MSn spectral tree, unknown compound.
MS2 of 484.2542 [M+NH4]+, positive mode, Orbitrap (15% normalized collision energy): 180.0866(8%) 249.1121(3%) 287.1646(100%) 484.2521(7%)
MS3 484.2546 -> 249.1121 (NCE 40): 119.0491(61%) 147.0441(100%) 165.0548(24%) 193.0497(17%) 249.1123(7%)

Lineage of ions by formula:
C24H38NO9+ -(C10H21NO5)-> C14H17O4+
Deduce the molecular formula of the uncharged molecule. C24H34O9
Tentative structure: CC(C)=CCc1cc(OC2OC(CO)C(O)C(O)C2O)cc(CC=C(C)C)c1C(O)C(=O)O
